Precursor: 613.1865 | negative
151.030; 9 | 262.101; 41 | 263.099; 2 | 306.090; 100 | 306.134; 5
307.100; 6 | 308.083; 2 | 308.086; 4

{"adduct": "[2M-H]-", "neutral_mass": "307.0975", "formula": "C16H18ClNO3", "precursor_ion": "C32H35Cl2N2O6-", "smiles": "Clc1ccc(C2(C(=O)N3CCCC(C(=O)O)C3)CC2)cc1", "name": "1-[1-(4-chlorophenyl)cyclopropanecarbonyl]piperidine-3-carboxylic acid", "instrument": "Bruker timsTOF Pro 2", "collision_energy": "40 eV", "ccs": "237.8"}
